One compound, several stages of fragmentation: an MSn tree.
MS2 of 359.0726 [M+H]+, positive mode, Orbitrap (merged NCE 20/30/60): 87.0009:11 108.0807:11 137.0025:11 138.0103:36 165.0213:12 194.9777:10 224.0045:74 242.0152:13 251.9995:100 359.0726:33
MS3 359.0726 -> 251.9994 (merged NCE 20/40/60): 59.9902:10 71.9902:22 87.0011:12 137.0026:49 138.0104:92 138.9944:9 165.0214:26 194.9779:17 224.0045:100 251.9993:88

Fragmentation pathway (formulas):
C17H16ClN4OS+ -(C7H9N)-> C10H7ClN3OS+
{"formula": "C17H15ClN4OS", "smiles": "Cc1ccccc1NC(=O)CSc1n[nH]c(-c2ccc(Cl)cc2)n1"}
